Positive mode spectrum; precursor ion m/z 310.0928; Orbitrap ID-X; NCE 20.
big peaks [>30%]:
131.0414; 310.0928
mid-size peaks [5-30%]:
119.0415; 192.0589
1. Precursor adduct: [M+H]+
2. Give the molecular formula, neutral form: C13H13F2N5S
3. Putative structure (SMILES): Cc1sc2ncnc(NCc3nccn3C(F)F)c2c1C
